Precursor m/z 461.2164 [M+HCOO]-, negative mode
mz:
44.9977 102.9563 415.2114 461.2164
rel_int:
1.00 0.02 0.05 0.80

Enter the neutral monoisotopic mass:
416.2199
Candidate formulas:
C14H34Cl2N8O2 (0.0 ppm), C19H32F4O5 (-0.9 ppm), C24H32O6 (-4.1 ppm); 51 CHNOPSFCl formulas within 5 ppm
What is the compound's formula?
C24H32O6
Losses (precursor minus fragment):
CH2O2 (formic acid from the adduct) to 415.2114
Assigned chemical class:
Steroids and steroid derivatives / Steroid lactones
What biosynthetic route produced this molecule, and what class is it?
Terpenoids > Steroids
State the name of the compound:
Desacetylcinobufotalin
Structure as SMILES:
CC12CCC(O)CC1(O)CCC1C2CCC2(C)C(c3ccc(=O)oc3)C(O)C3OC132
Instrument:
Orbitrap ID-X
Energy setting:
NCE 15%
